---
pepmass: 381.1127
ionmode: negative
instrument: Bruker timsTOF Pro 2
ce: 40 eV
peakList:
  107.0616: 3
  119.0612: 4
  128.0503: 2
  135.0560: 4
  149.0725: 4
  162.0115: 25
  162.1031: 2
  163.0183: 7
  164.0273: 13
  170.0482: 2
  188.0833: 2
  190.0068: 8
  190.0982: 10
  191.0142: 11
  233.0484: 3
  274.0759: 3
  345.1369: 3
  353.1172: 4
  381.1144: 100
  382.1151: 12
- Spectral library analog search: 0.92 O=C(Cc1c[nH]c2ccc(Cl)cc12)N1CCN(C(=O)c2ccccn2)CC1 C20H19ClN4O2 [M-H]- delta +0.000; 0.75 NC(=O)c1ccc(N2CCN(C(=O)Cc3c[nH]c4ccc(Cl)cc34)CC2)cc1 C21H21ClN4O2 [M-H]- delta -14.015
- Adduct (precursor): [M-H]-
- What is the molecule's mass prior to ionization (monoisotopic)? 382.1197
- Possible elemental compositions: C20H19ClN4O2 (+0.8 ppm), C13H26F3O5PS (+2.4 ppm), C10H19F5N6O2S (-2.8 ppm), C12H20ClFN6O5 (+8.4 ppm); 148 CHNOPSFCl formulas within 10 ppm
- Assigned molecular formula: C20H19ClN4O2
- Number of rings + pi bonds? 13
- Which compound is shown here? 2-(4-chloro-1H-indol-3-yl)-1-[4-(pyridine-2-carbonyl)piperazin-1-yl]ethan-1-one
- Translate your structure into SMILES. O=C(Cc1c[nH]c2cccc(Cl)c12)N1CCN(C(=O)c2ccccn2)CC1
